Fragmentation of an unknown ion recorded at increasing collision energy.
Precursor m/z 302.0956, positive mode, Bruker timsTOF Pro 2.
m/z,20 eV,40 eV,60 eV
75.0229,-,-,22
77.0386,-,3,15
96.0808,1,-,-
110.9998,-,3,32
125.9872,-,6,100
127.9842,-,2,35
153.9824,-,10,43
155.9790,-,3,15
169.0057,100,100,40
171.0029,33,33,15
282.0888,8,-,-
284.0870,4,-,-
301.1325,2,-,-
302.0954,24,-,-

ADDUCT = [M+H]+
FORMULA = C14H17ClFNO3
SMILES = COc1cccc(Cl)c1C(=O)N1CCCC(F)(CO)C1
